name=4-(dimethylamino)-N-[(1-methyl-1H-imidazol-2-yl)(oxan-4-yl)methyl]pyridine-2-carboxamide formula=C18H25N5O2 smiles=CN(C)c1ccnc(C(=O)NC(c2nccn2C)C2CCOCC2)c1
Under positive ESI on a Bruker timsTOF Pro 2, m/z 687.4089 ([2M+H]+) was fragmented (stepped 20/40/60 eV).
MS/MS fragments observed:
strong (>30%): 179.118 [C10H15N2O+] 344.208 [C18H26N5O2+]
medium (5-30%): 149.108 [C9H13N2+]
weak (<5%): 161.108 [C10H13N2+] 262.155 [C14H20N3O2+]
